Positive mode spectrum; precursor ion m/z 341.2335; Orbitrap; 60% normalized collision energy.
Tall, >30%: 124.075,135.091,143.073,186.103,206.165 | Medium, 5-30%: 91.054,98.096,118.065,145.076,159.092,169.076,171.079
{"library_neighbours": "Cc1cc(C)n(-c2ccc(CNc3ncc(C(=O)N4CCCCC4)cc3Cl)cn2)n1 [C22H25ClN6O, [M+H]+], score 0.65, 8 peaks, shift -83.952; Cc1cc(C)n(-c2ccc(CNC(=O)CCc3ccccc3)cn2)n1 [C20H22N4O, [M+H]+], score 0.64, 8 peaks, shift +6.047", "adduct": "[M+H]+", "candidate_formulas": "C20H28N4O (-0.3 ppm), C16H33FO6 (+0.3 ppm), C13H25FN10 (+4.3 ppm), C17H34F2O2S (+4.3 ppm); 11 CHNOPSFCl formulas within 5 ppm", "formula": "C20H28N4O", "fragments": "186.103 C11H12N3+; 143.073 C10H9N+; 135.091 C8H11N2+; 124.075 C7H10NO+; 118.065 C8H8N+", "groups": "secondary amine; pyridine; pyrazole", "smiles": "Cc1cc(C)n(-c2ccc(CNC3CCCC34CCOCC4)cn2)n1"}
